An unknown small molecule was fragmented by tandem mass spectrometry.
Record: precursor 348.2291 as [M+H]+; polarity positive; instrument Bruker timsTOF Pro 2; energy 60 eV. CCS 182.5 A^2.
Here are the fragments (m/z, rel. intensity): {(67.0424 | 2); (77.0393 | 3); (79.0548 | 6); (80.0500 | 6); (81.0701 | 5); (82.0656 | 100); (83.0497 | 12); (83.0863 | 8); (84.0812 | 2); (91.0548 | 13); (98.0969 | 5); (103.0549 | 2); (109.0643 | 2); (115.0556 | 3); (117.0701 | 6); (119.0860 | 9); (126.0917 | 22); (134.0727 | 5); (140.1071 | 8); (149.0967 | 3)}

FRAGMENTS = 126.0917 C7H12NO+; 91.0548 C7H7+; 82.0656 C5H8N+
FORMULA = C19H29N3O3
RDBE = 7
GROUPS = amide, methoxy, urea, benzene ring, piperidine
NAME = N-[2-(2-methoxy-5-methylphenyl)ethyl]-4-[(methylcarbamoyl)methyl]piperidine-1-carboxamide
SMILES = CNC(=O)CC1CCN(C(=O)NCCc2cc(C)ccc2OC)CC1
